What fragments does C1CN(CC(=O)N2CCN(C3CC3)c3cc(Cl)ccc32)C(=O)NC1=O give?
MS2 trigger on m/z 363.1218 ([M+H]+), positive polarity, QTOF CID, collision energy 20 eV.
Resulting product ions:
84.0450	4	C4H6NO+
127.0509	76	C5H7N2O2+
155.0458	97	C6H7N2O3+
209.0844	100	C11H14ClN2+
363.1219	3	C17H20ClN4O3+
